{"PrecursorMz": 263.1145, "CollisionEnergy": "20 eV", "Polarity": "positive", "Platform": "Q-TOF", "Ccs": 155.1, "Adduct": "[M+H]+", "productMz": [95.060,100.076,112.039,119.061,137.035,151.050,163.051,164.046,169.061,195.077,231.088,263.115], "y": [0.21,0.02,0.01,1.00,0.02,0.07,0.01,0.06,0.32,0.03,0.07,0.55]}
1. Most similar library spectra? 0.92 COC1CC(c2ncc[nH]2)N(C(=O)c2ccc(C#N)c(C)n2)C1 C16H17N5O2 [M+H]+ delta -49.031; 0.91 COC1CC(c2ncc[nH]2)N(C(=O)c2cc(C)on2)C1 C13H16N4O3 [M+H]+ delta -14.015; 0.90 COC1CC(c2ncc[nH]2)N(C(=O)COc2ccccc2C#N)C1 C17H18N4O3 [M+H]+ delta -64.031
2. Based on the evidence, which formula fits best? C12H14N4O3
3. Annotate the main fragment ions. 231.088 C11H11N4O2+, 169.061 C7H9N2O3+, 151.050 C7H7N2O2+, 119.061 C7H7N2+, 95.060 C5H7N2+
4. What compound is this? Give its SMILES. COC1CC(c2ncc[nH]2)N(C(=O)c2ccon2)C1
